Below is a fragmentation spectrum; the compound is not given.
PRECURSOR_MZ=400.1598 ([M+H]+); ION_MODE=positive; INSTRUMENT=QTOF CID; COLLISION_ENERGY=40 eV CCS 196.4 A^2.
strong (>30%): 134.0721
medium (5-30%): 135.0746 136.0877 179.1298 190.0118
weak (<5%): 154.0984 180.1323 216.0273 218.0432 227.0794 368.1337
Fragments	368.1337 C16H17F3N5O2+, 218.0432 C9H7F3NO2+, 216.0273 C9H5F3NO2+, 190.0118 C7H3F3NO2+
Neutral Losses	CH4O (methanol) to 368.1337
Formula	C17H20F3N5O3
Groups	amide, methoxy, pyridine, trifluoromethyl
Smiles	CCOc1nc(C(F)(F)F)ccc1C(=O)NC1CCc2nc(COC)nn2C1
